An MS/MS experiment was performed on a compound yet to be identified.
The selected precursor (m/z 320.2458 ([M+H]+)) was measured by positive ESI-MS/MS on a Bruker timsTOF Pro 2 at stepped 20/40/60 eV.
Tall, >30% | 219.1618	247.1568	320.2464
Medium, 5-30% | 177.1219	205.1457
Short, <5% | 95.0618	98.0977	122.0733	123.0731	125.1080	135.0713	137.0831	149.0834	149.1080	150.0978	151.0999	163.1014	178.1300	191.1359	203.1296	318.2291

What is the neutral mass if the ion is [M+H]+? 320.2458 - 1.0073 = 319.2385 Da.
Formula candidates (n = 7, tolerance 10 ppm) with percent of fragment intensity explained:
C15H34N3O2P -1.1 ppm, 90%
C16H34ClN3O -1.6 ppm, 88%
C17H29N5O +4.1 ppm, 92%
C17H37NS2 +5.6 ppm, 32%
C16H33NO5 +8.3 ppm, 86%
Taking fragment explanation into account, C17H29N5O ranks highest (+4.1 ppm; RDBE 6).
Can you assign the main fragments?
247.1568 C13H19N4O+, loss of diethylamine (C4H11N)
219.1618 C12H19N4+, loss of C5H11NO
205.1457 C11H17N4+, loss of C6H13NO
Suggested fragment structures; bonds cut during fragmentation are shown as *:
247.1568 *C(=O)CN(C)c1cc(N2CCCC(C)C2)ncn1
219.1618 *CN(C)c1cc(N2CCCC(C)C2)ncn1
205.1457 *N(C)c1cc(N2CCCC(C)C2)ncn1
In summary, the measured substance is CCN(CC)C(=O)CN(C)c1cc(N2CCCC(C)C2)ncn1, of composition C17H29N5O.
